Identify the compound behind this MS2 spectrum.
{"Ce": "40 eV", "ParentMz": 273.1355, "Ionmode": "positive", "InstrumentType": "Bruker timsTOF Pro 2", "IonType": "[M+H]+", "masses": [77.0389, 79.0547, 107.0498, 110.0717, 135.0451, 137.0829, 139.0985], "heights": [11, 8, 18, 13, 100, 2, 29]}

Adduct [M+H]+ -> M = 273.1355 - 1.0073 = 272.1282 Da
Elemental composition C14H16N4O2 (+3.3 ppm, RDBE 9), picked from 19 formulas within 10 ppm.
Major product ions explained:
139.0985 C6H11N4+, loss of C8H6O2
135.0451 C8H7O2+, loss of C6H10N4
110.0717 C5H8N3+, loss of C9H9NO2
107.0498 C7H7O+, loss of C7H10N4O
77.0389 C6H5+, loss of C8H12N4O2; phenyl
Each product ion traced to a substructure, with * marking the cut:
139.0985 *N1CCC(c2nnc[nH]2)C1
135.0451 *C(=O)c1ccc(O)c(C)c1
107.0498 *c1ccc(O)c(C)c1
Output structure Cc1cc(C(=O)N2CCC(c3nnc[nH]3)C2)ccc1O, formula C14H16N4O2.
